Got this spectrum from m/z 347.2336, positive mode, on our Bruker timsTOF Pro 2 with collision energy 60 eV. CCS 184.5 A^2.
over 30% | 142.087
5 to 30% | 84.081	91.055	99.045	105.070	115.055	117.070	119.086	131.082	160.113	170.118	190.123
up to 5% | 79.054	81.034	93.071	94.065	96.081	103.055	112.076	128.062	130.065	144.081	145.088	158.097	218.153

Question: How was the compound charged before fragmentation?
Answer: [M+H]+
Question: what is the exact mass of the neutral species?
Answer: 346.2256
Question: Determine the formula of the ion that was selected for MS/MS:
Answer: C20H31N2O3+
Question: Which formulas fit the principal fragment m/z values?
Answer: 142.087 C7H12NO2+; 119.086 C9H11+; 99.045 C5H7O2+
Question: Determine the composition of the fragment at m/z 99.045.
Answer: C5H7O2+
Question: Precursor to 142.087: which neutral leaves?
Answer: C13H19NO
Question: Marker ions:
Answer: 91.055 = benzyl/tropylium, 84.081 = tetrahydropyridinium (piperidine type)
Question: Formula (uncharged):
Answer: C20H30N2O3
Question: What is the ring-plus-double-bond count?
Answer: 7
Question: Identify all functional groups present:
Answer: carboxylic acid, tertiary amine, benzene ring, piperidine, morpholine
Question: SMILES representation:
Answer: Cc1ccccc1C1CN(CCCN2CCC(C(=O)O)CC2)CCO1
